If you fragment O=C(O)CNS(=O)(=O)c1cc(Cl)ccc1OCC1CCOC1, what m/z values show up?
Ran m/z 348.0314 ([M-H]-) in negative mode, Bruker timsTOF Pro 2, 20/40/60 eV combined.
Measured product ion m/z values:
strong (>30%): 126.995 [C6H4ClO-] 275.016 [C11H12ClO4S-] 348.032 [C13H15ClNO6S-]
medium (5-30%): 205.968 [C6H5ClNO3S-] 290.027 [C11H13ClNO4S-]
weak (<5%): 111.001 [C6H4Cl-] 187.957 [C6H3ClNO2S-] 211.053 [C11H12ClO2-]
Ion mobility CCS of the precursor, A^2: 175.5
